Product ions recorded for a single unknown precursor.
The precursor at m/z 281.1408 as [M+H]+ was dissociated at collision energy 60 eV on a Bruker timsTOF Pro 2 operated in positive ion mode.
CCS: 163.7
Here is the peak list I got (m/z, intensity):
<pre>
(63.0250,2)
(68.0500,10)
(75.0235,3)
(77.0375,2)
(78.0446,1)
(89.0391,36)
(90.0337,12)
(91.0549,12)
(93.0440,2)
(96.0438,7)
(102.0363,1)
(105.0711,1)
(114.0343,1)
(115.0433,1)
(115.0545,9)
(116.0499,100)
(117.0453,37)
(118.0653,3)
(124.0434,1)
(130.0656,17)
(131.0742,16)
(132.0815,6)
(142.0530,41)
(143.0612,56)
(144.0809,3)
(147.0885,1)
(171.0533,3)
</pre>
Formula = C16H16N4O
Smiles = O=C(NCCn1cccc1)c1cccc(-n2cccn2)c1
